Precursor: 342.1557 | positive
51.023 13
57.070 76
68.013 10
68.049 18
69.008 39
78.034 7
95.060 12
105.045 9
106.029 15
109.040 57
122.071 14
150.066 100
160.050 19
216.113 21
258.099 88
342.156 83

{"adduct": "[M+H]+", "neutral_mass": "341.1488", "formula": "C17H19N5O3", "fragments": "258.099 C12H12N5O2+, 216.113 C12H14N3O+, 150.066 C7H8N3O+, 109.040 C5H5N2O+, 57.070 C4H9+", "diagnostic_ions": "57.070 = butyl cation", "groups": "amide, furan, pyrazole, pyrimidine", "smiles": "Cc1cc(=O)nc(-n2nc(-c3ccco3)cc2NC(=O)C(C)(C)C)[nH]1", "name": "N-(3-(furan-2-yl)-1-(4-methyl-6-oxo-1,6-dihydropyrimidin-2-yl)-1H-pyrazol-5-yl)pivalamide", "instrument": "Orbitrap ID-X, MSn scans merged into one pseudo-MS2", "collision_energy": "NCE 20/30/40/60 merged"}
